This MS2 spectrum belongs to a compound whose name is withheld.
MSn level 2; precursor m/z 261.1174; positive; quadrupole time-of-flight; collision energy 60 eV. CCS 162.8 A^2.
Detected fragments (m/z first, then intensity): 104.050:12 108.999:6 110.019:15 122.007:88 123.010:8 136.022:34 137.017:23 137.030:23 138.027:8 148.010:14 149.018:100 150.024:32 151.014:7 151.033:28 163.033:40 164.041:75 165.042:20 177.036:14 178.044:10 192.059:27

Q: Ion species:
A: [M+H]+
Q: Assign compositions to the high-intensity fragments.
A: 192.059 C9H10N3S+, 177.036 C8H7N3S+, 164.041 C8H8N2S+, 163.033 C8H7N2S+, 151.033 C7H7N2S+, 149.018 C7H5N2S+, 148.010 C7H4N2S+, 137.017 C6H5N2S+
Q: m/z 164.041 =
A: C8H8N2S+
Q: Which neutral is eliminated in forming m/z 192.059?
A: C4H7N
Q: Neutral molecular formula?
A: C13H16N4S
Q: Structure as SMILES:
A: CCc1cc2c(NCC(C)(C)C#N)ncnc2s1
Q: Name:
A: 3-({6-ethylthieno[2,3-d]pyrimidin-4-yl}amino)-2,2-dimethylpropanenitrile
